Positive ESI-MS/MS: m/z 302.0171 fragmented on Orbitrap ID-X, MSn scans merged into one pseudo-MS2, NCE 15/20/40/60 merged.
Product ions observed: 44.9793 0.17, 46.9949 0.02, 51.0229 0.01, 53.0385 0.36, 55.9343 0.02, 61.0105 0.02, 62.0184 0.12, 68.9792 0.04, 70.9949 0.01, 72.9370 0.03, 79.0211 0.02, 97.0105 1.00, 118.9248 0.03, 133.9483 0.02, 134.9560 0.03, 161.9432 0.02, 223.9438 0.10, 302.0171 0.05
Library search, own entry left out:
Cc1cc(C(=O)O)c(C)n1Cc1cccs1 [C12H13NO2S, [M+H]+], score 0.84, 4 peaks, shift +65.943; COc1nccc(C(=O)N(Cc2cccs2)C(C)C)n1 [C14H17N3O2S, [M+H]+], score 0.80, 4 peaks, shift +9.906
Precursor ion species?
[M+H]+
Neutral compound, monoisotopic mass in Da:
301.0095
Which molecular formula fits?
C13H13Cl2NOS
Peak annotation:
97.0105 C5H5S+
Double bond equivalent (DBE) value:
7
Candidate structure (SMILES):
c1(OC)c(Cl)cc(Cl)cc1CNCc1cccs1
